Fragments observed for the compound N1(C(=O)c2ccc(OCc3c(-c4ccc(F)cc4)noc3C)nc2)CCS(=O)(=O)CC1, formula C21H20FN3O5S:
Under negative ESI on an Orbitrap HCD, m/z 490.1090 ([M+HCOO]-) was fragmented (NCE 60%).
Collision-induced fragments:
<moz>44.998 90.986 110.035 118.041 163.051 255.044</moz>
<int>100 3 5 4 5 4</int>
